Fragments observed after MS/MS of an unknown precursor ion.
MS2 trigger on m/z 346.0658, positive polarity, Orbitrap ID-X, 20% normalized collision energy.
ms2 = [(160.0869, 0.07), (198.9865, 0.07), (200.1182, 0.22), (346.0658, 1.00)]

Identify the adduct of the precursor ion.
[M+H]+
Give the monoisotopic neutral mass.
345.0589
Assign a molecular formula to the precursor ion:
C15H17BrN5+
Q: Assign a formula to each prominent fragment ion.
200.1182 C12H14N3+; 198.9865 C7H8BrN2+; 160.0869 C9H10N3+
Give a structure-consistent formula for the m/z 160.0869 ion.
C9H10N3+
What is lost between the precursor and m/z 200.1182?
C3H3BrN2
From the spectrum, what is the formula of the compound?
C15H16BrN5
In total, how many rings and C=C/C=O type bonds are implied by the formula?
10
Contained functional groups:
nitrile, pyridine, pyrazole, aryl bromide
Report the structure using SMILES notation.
Cc1cc(C)c(C#N)c(N2CC(Cn3cc(Br)cn3)C2)n1
